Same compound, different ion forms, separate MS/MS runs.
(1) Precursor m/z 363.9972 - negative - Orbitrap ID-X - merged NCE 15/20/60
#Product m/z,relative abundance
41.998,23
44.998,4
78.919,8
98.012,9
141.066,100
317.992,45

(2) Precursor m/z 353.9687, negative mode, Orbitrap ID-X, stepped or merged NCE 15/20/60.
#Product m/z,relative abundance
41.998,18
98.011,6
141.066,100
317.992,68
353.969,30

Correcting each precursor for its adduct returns 318.9990 from 363.9972 as [M+HCOO]-, 318.9993 from 353.9687 as [M+Cl]-.
What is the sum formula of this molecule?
C10H14BrN3O2S
Main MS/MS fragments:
from the [M+Cl]- precursor, 317.992 C10H13BrN3O2S-, 141.066 C6H9N2O2-, 41.998 CNO-
Q: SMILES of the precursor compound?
CC(C)C(NC(=O)Nc1cscc1Br)C(N)=O
